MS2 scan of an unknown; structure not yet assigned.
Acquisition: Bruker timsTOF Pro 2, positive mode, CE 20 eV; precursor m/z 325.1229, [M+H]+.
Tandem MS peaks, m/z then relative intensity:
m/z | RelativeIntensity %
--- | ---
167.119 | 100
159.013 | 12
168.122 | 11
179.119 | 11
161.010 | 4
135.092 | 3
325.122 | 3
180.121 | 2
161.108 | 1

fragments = 179.119 C10H15N2O+, 167.119 C9H15N2O+, 159.013 C6H5ClFN2+
formula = C15H18ClFN4O
groups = pyridine; pyrazole; aryl fluoride; aryl chloride
smiles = Cn1cc(C2OCCCC2CNc2ncc(Cl)cc2F)cn1
